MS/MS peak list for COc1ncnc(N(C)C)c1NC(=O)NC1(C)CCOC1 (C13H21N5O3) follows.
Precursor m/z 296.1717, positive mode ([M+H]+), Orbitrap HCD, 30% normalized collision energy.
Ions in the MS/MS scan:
Large [over 30%] at m/z 169.1084.
Medium [5 to 30%] at m/z 154.0849, 195.0876.
Small [up to 5%] at m/z 85.0647.
